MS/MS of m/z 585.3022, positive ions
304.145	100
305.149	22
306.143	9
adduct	[2M+Na]+
neutral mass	281.1562
formula	C14H23N3OS
instrument	Bruker timsTOF Pro 2
collision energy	20 eV
ccs	243.5
